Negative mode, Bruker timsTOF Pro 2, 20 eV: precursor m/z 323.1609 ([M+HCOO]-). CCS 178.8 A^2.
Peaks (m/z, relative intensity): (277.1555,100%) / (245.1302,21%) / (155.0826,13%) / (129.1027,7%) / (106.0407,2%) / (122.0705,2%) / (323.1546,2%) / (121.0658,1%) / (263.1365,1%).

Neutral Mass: 278.1630
Precursor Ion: C16H23N2O5-
Fragments: 277.1555 C15H21N2O3-; 245.1302 C14H17N2O2-; 155.0826 C7H11N2O2-; 129.1027 C6H13N2O-
Neutral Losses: CH2O2 (formic acid from the adduct) to 277.1555
Formula: C15H22N2O3
Rdbe: 6
Groups: amide, methoxy, benzene ring
Smiles: c1cccc(OC)c1CC(=O)NCCNC(=O)C(C)C
